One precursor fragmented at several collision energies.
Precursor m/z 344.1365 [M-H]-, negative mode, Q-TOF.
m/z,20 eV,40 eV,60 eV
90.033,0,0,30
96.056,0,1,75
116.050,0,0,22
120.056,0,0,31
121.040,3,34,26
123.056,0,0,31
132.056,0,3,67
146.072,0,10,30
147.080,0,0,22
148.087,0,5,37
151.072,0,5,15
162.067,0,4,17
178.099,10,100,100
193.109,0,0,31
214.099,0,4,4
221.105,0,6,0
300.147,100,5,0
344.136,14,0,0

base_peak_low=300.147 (C15H18N5O2-); base_peak_high=178.099 (C9H12N3O-)
FRAGMENTS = 300.147 C15H18N5O2-, 178.099 C9H12N3O-, 146.072 C8H8N3-, 121.040 C6H5N2O-, 120.056 C6H6N3-, 96.056 C4H6N3-
FORMULA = C16H19N5O4
SMILES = n1c(C2CCCCN2C(=O)c2ccc(C(=O)O)cn2)n[nH]c1COC
